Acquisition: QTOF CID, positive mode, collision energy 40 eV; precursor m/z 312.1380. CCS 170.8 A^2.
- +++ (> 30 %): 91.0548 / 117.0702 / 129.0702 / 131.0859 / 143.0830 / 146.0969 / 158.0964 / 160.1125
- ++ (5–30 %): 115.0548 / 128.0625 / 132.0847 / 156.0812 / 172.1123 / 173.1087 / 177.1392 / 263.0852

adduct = [M+H]+
formula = C14H21N3O3S
groups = amide, primary amine, sulfonamide, benzene ring, pyrrolidine
name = 2-[(3R,4R)-3-(aminomethyl)-4-phenylpyrrolidin-1-yl]-N-methyl-2-oxoethane-1-sulfonamide
smiles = c1ccccc1C1CN(C(=O)CS(=O)(=O)NC)CC1CN
